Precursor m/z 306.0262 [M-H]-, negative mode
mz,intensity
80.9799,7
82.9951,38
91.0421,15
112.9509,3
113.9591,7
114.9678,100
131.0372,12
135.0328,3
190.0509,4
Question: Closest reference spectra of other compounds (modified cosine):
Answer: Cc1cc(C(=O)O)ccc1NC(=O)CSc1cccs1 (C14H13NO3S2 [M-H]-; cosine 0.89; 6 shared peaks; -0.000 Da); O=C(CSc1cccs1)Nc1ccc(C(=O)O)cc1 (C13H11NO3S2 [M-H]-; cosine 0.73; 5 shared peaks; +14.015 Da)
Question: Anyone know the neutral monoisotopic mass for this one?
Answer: 307.0337
Question: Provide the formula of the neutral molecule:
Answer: C14H13NO3S2
Question: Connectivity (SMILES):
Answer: COC(=O)c1ccc(NC(=O)CSc2cccs2)cc1
Question: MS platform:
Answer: Bruker timsTOF Pro 2
Question: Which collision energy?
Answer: 60 eV
Question: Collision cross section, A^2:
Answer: 194.1
